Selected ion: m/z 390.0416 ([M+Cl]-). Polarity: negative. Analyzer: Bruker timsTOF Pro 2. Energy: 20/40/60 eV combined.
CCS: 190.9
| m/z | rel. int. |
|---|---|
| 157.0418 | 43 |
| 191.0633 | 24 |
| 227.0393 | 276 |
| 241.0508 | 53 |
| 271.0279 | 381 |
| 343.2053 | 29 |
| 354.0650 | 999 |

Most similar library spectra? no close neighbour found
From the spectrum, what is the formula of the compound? C18H14ClN3O3
IHD? 13
Report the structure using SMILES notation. n1oc(C(=O)Nc2ccccc2NC(=O)c2ccc(Cl)cc2)cc1C
Identify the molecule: N-[2-(4-chlorobenzamido)phenyl]-3-methyl-1,2-oxazole-5-carboxamide
